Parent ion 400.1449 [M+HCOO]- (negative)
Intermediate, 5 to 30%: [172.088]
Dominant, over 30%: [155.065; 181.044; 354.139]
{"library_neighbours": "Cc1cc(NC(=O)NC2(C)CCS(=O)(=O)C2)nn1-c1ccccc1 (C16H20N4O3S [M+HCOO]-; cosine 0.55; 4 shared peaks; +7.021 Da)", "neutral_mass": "355.1467", "formula": "C18H21N5OS", "fragments": "354.139 C18H20N5OS-; 181.044 C8H9N2OS-; 155.065 C7H11N2S-", "smiles": "CCc1nc(C(C)NC(=O)Nc2cnn(-c3ccccc3)c2C)cs1", "name": "3-[1-(2-ethyl-1,3-thiazol-4-yl)ethyl]-1-(5-methyl-1-phenyl-1H-pyrazol-4-yl)urea", "instrument": "Bruker timsTOF Pro 2", "collision_energy": "20 eV", "ccs": "207.8"}
